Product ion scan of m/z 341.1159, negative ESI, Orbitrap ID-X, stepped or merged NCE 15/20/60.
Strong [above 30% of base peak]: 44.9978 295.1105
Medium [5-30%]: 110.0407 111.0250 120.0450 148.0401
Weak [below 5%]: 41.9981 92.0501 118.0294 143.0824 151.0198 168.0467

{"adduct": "[M+HCOO]-", "formula": "C14H17FN2O4", "smiles": "NC(=O)C1(O)CCN(C(=O)COc2ccccc2F)CC1"}
